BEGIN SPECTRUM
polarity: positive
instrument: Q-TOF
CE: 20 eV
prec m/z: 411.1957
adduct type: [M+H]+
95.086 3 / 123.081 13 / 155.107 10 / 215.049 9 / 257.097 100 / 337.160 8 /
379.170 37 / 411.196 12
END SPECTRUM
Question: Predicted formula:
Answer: C20H30N2O5S
Question: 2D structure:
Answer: COC(=O)CC1(NC(=O)c2ccc(S(=O)(=O)N(C)C(C)C)cc2)CCCCC1
